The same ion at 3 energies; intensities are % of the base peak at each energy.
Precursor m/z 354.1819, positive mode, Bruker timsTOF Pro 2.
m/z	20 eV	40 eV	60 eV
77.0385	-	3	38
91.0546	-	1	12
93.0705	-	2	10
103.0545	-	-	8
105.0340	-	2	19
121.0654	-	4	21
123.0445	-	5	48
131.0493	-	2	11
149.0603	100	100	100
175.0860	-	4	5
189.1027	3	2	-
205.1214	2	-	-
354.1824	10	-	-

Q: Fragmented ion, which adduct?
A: [M+H]+
Q: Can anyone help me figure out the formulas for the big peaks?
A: 149.0603 C9H9O2+; 131.0493 C9H7O+; 123.0445 C7H7O2+; 121.0654 C8H9O+; 105.0340 C7H5O+; 93.0705 C7H9+; 91.0546 C7H7+; 77.0385 C6H5+
Q: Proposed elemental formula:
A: C20H23N3O3
Q: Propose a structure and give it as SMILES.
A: CN1C(=O)CC(CNCc2ccc3c(c2)OCCO3)C1c1ccncc1
